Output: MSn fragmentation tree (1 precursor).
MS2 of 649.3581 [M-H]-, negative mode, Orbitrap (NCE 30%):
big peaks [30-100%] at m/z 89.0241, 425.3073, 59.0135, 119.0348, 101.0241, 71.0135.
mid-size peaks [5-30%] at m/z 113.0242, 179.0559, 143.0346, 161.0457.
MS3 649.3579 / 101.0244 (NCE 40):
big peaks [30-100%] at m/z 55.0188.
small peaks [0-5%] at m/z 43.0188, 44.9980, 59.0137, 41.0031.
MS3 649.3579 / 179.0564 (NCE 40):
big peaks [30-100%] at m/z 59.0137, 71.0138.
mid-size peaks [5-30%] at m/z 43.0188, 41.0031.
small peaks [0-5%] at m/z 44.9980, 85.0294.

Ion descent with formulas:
C35H53O11-, minus C31H48O8 gives C4H5O3-
C35H53O11-, minus C29H42O5 gives C6H11O6-
Q: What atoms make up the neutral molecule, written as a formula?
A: C35H54O11
Q: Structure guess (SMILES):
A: CC1(C)CCC2(C(=O)O)CCC3=C(CCC4C3(C)CCC3C4(C)CC(O)C(OC4OC(CO)C(O)C(O)C4O)C3(C)C(=O)O)C2C1
Q: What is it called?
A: Fallaxsaponin A
